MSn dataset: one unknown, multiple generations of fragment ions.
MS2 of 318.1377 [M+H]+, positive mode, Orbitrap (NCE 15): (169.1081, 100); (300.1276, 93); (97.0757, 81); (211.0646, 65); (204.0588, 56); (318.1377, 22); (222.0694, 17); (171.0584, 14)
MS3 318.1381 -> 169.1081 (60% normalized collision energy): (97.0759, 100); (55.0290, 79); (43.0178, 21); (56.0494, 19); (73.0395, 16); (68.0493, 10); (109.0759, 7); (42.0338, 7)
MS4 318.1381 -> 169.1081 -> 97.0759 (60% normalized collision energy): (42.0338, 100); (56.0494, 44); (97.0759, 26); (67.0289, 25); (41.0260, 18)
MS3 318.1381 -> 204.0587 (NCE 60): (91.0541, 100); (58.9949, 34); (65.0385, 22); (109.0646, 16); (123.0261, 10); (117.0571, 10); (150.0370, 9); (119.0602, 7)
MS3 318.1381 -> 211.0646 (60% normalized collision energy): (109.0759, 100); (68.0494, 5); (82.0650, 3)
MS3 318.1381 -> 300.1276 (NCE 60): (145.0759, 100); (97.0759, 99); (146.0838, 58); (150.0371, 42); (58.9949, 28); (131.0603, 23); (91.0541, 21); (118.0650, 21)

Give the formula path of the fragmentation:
C15H20N5OS+ -(C8H7NS)-> C7H13N4O+ -(C2H4N2O)-> C5H9N2+
C15H20N5OS+ -(C5H10N2O)-> C10H10N3S+
C15H20N5OS+ -(C7H9N)-> C8H11N4OS+
C15H20N5OS+ -(H2O)-> C15H18N5S+
formula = C15H19N5OS
smiles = c1cc(C)cc(NC(=S)NNC(=O)Cn2nc(C)cc2C)c1
